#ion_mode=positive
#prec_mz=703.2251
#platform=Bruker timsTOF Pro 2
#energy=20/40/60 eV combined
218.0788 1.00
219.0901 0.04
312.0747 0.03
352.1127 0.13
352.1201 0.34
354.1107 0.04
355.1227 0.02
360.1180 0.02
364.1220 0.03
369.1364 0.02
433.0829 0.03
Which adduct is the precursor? [2M+H]+. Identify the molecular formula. C18H16F3NO3. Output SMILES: O=C(Cc1ccc(O)cc1)NC1(c2cccc(OC(F)(F)F)c2)CC1.
